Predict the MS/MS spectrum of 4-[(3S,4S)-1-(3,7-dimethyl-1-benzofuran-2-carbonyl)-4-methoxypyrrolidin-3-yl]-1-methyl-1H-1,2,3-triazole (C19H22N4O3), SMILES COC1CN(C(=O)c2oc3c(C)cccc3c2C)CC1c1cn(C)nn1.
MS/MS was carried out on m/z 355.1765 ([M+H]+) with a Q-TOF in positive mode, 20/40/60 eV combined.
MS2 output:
173.0604	100
209.1039	47
115.0548	24
355.1773	23
117.0703	22
91.0545	12
110.0683	8
94.0656	6
108.0812	6
138.0919	6
126.0918	4
145.0654	3
